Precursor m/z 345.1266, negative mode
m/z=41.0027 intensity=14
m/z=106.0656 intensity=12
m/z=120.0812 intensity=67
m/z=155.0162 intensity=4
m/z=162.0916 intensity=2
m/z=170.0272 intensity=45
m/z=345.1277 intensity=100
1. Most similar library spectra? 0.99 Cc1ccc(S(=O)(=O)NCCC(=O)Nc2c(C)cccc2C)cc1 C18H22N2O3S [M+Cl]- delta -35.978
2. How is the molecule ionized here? [M+Cl]-
3. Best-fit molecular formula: C15H23ClN4O
4. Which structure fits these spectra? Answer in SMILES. CN(c1ncc(Cl)cn1)C1CCN(CC2CCCO2)CC1
5. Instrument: Orbitrap ID-X
6. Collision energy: NCE 20/45/60 merged
